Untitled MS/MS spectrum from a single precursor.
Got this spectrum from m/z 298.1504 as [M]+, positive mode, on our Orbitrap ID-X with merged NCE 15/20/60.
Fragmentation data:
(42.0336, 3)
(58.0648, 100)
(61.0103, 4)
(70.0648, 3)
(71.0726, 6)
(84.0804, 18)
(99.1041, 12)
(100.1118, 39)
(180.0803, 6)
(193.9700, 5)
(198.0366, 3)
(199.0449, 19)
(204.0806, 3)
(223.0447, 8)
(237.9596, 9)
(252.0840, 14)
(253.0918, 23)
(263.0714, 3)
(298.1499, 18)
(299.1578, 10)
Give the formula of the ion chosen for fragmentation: C18H22N2S+
Assigned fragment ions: 253.0918 C16H15NS+, 252.0840 C16H14NS+, 223.0447 C14H9NS+, 199.0449 C12H9NS+, 100.1118 C6H14N+, 99.1041 C6H13N+, 84.0804 C5H10N+, 58.0648 C3H8N+
Composition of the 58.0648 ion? C3H8N+
Top-ranked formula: C18H22N2S
Give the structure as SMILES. CC(CN(C)C)CN1c2ccccc2Sc2ccccc21
Identify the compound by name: trimeprazine
